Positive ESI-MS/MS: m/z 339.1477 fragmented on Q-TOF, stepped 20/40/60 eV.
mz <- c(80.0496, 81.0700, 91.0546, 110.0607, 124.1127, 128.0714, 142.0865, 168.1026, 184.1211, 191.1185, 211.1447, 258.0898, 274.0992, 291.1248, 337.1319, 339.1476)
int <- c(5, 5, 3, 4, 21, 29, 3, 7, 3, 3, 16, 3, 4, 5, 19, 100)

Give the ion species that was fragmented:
[M+H]+
Based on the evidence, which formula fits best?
C17H23ClN2O3
Inferred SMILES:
O=C1NCC(O)CC12CCN(CCOc1cccc(Cl)c1)CC2
